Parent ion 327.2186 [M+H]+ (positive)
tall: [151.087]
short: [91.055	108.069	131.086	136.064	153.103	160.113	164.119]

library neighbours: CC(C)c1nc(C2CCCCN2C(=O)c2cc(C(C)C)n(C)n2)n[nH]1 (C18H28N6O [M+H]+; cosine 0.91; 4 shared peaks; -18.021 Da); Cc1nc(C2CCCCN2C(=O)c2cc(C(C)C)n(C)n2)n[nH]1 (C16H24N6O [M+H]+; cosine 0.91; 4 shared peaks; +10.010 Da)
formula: C19H26N4O
precursor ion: C19H27N4O+
smiles: CC(C)c1cc(C(=O)N2CC(CN)C(c3ccccc3)C2)nn1C
instrument: Bruker timsTOF Pro 2
collision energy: 40 eV
ccs: 185.3
